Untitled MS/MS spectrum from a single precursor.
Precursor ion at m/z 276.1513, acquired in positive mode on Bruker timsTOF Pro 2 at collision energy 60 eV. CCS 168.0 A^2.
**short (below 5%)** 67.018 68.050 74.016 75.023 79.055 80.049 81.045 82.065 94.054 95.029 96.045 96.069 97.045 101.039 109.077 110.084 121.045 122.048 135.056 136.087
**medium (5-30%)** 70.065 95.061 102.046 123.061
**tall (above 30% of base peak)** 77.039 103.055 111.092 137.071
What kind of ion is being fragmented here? [M+H]+. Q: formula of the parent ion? C15H19FN3O+. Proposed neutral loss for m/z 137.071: C8H10FN. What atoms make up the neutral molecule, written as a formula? C15H18FN3O. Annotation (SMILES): Cc1nn(C)c(C)c1C(=O)NC(C)c1ccccc1F.
